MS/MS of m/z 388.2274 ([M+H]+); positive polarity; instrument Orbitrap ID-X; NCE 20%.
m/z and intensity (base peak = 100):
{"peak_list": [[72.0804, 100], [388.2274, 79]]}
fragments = 72.0804 C4H10N+
formula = C26H29NO2
rdbe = 13
np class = Shikimates and Phenylpropanoids / Flavonoids
smiles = CCC(=C(c1ccc(O)cc1)c1ccc(OCCN(C)C)cc1)c1ccccc1
name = 4-Hydroxytamoxifen
reported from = Penicillium aurantiacobrunneum
